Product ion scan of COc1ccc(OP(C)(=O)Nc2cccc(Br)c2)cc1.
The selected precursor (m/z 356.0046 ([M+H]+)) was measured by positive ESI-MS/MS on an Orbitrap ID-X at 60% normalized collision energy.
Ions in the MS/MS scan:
>30%	95.049 [C6H7O+], 123.044 [C7H7O2+], 135.023
5-30%	92.026, 125.060 [C7H9O2+], 153.034, 170.013 [C7H7O3P+]
